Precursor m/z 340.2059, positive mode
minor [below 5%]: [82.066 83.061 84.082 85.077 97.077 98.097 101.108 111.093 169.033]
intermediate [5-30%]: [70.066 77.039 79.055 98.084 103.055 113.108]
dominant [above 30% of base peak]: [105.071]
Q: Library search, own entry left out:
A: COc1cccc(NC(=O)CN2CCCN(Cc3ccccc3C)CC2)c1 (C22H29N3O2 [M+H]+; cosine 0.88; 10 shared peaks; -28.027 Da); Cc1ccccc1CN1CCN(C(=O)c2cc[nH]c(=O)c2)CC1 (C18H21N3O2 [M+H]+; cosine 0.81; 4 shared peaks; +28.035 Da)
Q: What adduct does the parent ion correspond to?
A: [M+H]+
Q: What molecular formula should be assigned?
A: C17H29N3O2S
Q: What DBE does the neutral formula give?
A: 5
Q: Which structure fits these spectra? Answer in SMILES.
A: CCc1ccccc1S(=O)(=O)NC(C)CCN1CCN(C)CC1
Q: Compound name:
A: 2-ethyl-N-[4-(4-methylpiperazin-1-yl)butan-2-yl]benzene-1-sulfonamide
Q: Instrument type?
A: Bruker timsTOF Pro 2
Q: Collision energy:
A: 60 eV
Q: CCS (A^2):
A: 177.7
